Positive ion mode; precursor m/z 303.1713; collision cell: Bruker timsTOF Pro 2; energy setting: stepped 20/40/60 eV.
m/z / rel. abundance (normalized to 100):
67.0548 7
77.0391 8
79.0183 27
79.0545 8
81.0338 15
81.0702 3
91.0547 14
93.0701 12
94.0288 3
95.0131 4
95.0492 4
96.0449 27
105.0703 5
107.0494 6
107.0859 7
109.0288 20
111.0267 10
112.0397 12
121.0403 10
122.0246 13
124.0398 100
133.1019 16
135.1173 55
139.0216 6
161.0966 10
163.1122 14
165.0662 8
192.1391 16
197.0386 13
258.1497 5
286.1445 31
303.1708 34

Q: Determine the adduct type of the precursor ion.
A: [M+H-H2O]+
Q: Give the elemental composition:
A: C17H24N2O4
Q: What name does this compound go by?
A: 5-{[(3-cyclohexyl-3-hydroxycyclobutyl)formamido]methyl}furan-2-carboxamide
Q: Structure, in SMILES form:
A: NC(=O)c1ccc(CNC(=O)C2CC(O)(C3CCCCC3)C2)o1
